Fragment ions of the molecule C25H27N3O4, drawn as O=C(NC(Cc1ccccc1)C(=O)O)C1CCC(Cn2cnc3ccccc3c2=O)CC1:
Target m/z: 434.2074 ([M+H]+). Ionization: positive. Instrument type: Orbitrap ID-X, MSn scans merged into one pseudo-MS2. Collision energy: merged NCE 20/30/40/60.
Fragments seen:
Large, above 30% of base peak: [120.0806, 147.0551, 95.0854, 103.0541, 55.0541, 67.0541, 241.1334]
Medium, 5-30%: [77.0384]
